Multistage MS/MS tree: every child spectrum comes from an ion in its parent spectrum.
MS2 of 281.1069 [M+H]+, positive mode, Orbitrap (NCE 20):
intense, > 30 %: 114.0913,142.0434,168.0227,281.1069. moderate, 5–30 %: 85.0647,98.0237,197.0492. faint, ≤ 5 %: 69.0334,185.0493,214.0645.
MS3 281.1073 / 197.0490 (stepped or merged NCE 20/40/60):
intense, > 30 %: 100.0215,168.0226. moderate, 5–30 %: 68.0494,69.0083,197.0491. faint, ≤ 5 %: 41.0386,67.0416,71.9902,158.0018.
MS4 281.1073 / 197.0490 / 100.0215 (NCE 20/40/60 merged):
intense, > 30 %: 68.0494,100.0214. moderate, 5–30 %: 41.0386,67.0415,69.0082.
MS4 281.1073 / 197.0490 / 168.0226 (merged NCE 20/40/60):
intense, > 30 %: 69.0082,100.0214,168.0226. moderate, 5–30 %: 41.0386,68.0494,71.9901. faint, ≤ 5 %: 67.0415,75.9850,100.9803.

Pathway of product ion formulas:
C12H17N4O2S+, minus C5H8O gives C7H9N4OS+, minus CH3N gives C6H6N3OS+
{"formula": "C12H16N4O2S", "smiles": "O=C(Nc1nc(C2CC2)ns1)N1CCC2(O)CC2C1"}
